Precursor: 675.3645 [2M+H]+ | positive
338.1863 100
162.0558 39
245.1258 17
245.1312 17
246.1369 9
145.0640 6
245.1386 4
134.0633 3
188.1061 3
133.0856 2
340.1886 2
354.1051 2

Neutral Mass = 337.1790
Formula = C20H23N3O2
Groups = amide, aniline nitrogen, benzene ring, piperidine
Smiles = C1CCN(C(=O)c2cccc(C(=O)NC)c2)CC1Nc1ccccc1
Name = N-methyl-3-[3-(phenylamino)piperidine-1-carbonyl]benzamide
Instrument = Bruker timsTOF Pro 2
Collision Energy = 20/40/60 eV combined
Ccs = 247.1
